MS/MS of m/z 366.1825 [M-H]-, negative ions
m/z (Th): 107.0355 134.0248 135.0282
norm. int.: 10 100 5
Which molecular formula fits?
C21H25N3O3
Ion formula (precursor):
C21H24N3O3-
Annotate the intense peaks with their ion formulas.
134.0248 C7H4NO2-
Moieties:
amide, lactam, benzene ring, pyridine
Compound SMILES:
O=C(CN1CCCCCCC1=O)Nc1cccc(OCc2ccccn2)c1
Instrument:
Bruker timsTOF Pro 2
Energy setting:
60 eV
CCS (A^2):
196.6
